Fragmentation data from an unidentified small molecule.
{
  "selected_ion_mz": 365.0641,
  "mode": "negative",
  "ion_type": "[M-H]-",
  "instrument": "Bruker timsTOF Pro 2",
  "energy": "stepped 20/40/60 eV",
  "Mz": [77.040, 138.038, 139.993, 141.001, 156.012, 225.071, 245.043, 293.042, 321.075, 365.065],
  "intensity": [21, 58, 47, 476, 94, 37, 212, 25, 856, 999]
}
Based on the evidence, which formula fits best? C16H18N2O4S2
Structure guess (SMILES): c1(C(=O)O)ccc(S(=O)(=O)N2CCN(Cc3cccs3)CC2)cc1
